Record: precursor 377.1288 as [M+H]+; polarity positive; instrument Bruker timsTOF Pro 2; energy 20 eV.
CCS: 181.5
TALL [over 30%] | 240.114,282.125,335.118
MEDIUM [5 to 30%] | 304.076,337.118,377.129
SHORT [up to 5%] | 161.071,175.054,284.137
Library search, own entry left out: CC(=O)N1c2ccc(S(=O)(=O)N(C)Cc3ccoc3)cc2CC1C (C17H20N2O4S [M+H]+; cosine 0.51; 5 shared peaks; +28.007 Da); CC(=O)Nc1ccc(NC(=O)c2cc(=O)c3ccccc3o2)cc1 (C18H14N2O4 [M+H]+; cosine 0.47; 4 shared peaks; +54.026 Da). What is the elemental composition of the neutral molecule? C17H20N4O4S. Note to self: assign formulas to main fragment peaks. 335.118 C15H19N4O3S+; 304.076 C14H14N3O3S+; 284.137 C16H18N3O2+; 282.125 C16H16N3O2+; 240.114 C14H14N3O+; 161.071 C9H9N2O+. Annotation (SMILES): CNS(=O)(=O)c1cc(C(=O)Nc2ccc3c(c2)CCN3C(C)=O)n(C)c1.
